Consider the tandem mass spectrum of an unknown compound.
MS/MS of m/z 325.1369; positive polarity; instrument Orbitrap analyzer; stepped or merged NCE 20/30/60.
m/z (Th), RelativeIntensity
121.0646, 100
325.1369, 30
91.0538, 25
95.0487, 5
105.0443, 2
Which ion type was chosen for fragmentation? [M+H]+. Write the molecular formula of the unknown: C19H20N2OS. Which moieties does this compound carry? methoxy; nitrile; thioether; benzene ring; pyridine. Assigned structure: COc1ccccc1CSc1nc2c(cc1C#N)CCCCC2.
